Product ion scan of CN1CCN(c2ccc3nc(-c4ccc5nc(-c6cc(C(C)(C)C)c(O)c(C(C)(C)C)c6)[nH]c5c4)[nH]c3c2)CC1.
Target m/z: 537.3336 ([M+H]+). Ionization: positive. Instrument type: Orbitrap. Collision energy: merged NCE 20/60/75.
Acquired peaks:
major at m/z 537.3337 [C33H41N6O+].
moderate at m/z 452.2334 [C27H28N6O+] / 465.2413 [C28H29N6O+] / 479.2570 [C29H31N6O+] / 507.2880 [C31H35N6O+] / 521.3038 [C32H37N6O+].
minor at m/z 450.2317 [C28H28N5O+].
